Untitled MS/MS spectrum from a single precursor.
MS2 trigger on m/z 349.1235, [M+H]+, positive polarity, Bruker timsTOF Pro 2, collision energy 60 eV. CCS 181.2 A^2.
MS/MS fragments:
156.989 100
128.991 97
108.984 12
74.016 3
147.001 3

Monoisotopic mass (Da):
348.1153
Parent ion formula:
C17H19ClFN4O+
Which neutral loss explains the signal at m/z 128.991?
C11H16N4O
Best-fit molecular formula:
C17H18ClFN4O
Compound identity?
1-(3-chloro-4-fluorobenzoyl)-3-(5-cyclopropyl-1H-1,2,4-triazol-3-yl)piperidine
Structure, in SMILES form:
O=C(c1ccc(F)c(Cl)c1)N1CCCC(c2n[nH]c(C3CC3)n2)C1
